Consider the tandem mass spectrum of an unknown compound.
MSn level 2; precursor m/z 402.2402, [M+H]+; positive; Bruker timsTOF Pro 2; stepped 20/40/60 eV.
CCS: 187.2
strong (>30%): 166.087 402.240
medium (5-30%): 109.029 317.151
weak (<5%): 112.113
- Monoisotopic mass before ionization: 401.2315
- PRECURSOR_FORMULA: C22H32N3O4+
- Major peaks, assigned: 317.151 C17H21N2O4+; 166.087 C9H12NO2+; 109.029 C6H5O2+
- What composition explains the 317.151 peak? C17H21N2O4+
- Losses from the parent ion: C5H11N (piperidine) to 317.151
- Elemental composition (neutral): C22H31N3O4
- In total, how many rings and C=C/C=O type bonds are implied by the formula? 9
- List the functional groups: amide; tertiary amine; piperidine; furan
- Translate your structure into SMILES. N(CCN1CCCCC1)(CCN(C)C(=O)c1ccoc1C)C(=O)c1ccoc1C
